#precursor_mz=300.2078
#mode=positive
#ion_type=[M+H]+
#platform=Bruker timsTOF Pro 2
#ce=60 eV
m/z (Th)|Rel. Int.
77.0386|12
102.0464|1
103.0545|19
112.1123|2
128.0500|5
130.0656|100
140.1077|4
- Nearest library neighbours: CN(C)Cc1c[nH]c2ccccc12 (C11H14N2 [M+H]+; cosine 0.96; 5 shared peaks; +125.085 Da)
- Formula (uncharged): C18H25N3O
- Note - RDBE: 8
- Annotated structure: CC1CC(C(=O)N(C)Cc2cc3ccccc3[nH]2)CCN1C
